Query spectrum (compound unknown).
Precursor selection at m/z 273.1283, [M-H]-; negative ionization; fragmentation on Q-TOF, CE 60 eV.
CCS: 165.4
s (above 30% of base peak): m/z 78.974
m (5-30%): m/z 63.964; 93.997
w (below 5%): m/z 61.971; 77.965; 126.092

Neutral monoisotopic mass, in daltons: 274.1351
What's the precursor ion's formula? C12H21N2O3S-
Assign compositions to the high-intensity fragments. 93.997 CH4NO2S-; 78.974 HNO2S-; 63.964 O2S-; 61.971 NOS-
What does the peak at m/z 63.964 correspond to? O2S-
Which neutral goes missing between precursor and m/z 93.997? C11H17NO
Elemental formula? C12H22N2O3S
Unsaturation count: 3
Present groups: amide; sulfonamide; pyrrolidine
Give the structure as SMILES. NS(=O)(=O)CC1CCCN1C(=O)C1CCCCC1
Compound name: (1-cyclohexanecarbonylpyrrolidin-2-yl)methanesulfonamide
